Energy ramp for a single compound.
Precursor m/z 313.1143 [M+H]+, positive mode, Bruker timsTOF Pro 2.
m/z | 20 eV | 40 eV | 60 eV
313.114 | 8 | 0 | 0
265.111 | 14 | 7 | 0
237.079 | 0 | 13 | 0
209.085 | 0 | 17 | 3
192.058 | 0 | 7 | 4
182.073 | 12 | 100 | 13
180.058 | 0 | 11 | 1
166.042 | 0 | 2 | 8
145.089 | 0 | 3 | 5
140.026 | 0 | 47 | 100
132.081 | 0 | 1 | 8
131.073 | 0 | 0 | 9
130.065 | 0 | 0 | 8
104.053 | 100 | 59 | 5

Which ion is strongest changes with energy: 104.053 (C4H10NS+) at the low end, 140.026 (C7H7ClN+) at the high end.
{"fragments": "265.111 C14H18ClN2O+, 237.079 C12H14ClN2O+, 209.085 C11H14ClN2+, 182.073 C10H13ClN+, 180.058 C10H11ClN+, 140.026 C7H7ClN+, 104.053 C4H10NS+", "formula": "C15H21ClN2OS", "smiles": "CC1(C)CN(C(=O)C(N)CCSC)c2cccc(Cl)c21"}
